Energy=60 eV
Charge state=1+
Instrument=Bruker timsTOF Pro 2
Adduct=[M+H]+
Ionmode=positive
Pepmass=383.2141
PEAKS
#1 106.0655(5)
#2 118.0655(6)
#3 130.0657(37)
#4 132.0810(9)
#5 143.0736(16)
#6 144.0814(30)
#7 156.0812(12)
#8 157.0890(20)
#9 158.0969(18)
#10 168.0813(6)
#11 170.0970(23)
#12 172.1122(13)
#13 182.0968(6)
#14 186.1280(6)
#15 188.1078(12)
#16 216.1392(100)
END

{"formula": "C23H27FN2O2", "smiles": "c12ccccc1N(C(C)C(=O)NCCc1ccc(F)cc1)CC21CCOCC1"}
